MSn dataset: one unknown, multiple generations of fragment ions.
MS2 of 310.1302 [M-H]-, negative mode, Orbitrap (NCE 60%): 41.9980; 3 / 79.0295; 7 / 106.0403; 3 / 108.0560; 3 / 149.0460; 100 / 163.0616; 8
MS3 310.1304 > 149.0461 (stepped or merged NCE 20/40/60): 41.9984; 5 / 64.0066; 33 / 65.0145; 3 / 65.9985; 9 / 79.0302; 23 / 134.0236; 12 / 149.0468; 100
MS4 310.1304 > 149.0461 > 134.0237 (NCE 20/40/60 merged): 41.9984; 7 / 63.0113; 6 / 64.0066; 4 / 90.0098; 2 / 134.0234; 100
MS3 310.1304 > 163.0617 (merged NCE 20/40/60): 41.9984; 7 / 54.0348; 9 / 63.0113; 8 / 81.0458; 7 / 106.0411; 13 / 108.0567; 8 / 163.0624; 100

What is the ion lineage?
C16H16N5O2- -(C10H11NO)-> C6H5N4O- -(CH3)-> C5H2N4O-
C16H16N5O2- -(C9H9NO)-> C7H7N4O-
Neutral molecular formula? C16H17N5O2
Assigned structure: O=C(Cn1cnc2c(cnn2C)c1=O)Nc1ccc(C)c(C)c1
